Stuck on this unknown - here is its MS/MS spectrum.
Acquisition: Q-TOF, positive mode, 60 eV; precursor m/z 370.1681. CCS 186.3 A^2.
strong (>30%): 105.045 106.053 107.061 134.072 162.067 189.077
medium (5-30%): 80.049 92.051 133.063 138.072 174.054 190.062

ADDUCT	[M+H]+
FORMULA	C19H20FN5O2
SMILES	Cc1cc(C(=O)N2CCN(c3ccc(F)cc3)CC2)c2c(=O)[nH]n(C)c2n1
NAME	4-[4-(4-fluorophenyl)piperazine-1-carbonyl]-1,6-dimethyl-1H,2H,3H-pyrazolo[3,4-b]pyridin-3-one
